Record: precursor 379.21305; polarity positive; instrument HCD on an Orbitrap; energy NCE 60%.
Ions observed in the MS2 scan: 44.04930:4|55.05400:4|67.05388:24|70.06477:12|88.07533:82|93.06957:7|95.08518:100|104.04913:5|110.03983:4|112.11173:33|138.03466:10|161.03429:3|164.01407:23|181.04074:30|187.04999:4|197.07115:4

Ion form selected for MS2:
[M+H]+
Formula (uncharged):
C19H27FN4O3
Structure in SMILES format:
NC(=O)c1ccc(F)c(NC(=O)NCC2(N3CCOCC3)CCCCC2)c1
